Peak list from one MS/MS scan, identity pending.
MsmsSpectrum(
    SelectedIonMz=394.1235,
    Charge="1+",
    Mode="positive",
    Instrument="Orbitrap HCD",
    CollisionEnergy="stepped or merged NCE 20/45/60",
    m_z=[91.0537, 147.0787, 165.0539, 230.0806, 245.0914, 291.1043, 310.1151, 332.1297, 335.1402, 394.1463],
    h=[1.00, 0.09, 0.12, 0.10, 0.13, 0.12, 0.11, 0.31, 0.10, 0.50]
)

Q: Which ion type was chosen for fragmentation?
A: [M+H]+
Q: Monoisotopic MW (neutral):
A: 393.1147
Q: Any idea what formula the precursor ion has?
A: C21H20N3O3S+
Q: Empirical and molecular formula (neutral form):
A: C21H19N3O3S
Q: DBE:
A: 14
Q: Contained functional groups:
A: carboxylic acid; benzene ring; furan
Q: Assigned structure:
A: Cc1cc(C(=O)O)ccc1-c1ccc(C=NNC(=S)NCc2ccccc2)o1
